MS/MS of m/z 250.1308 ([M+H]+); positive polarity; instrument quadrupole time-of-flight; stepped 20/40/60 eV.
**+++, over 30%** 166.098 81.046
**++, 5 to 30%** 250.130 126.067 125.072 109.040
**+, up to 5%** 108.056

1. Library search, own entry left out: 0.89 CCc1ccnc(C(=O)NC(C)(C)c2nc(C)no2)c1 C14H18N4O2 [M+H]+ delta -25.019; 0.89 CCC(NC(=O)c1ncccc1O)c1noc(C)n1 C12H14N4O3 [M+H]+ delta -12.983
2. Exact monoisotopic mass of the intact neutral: 249.1226
3. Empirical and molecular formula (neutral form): C11H15N5O2
4. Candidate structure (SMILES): Cc1noc(C(C)(C)NC(=O)Cn2cccn2)n1
